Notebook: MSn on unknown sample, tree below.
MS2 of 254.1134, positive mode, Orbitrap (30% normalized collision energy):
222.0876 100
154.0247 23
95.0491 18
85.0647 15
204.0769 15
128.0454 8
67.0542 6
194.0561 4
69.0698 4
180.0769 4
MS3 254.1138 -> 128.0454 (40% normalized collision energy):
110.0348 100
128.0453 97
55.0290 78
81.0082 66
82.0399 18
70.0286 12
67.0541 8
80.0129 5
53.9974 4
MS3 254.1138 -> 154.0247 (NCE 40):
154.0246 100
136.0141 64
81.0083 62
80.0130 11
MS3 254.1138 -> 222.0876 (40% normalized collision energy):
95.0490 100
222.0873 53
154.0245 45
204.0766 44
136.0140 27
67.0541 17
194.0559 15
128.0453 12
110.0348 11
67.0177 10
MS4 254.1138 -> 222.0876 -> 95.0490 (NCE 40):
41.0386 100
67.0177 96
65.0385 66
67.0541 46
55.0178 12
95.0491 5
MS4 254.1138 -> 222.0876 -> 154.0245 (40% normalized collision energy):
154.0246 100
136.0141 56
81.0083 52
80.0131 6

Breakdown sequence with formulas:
C11H16N3O4+ -(C7H10O2)-> C4H6N3O2+
C11H16N3O4+ -(C6H12O)-> C5H4N3O3+
C11H16N3O4+ -(CH4O)-> C10H12N3O3+ -(C4H5N3O2)-> C6H7O+
C11H16N3O4+ -(CH4O)-> C10H12N3O3+ -(C5H8)-> C5H4N3O3+
1. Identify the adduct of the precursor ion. [M+H]+
2. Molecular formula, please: C11H15N3O4
3. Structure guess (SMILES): COC1(CC(=O)Nc2cc(C(=O)O)[nH]n2)CCC1
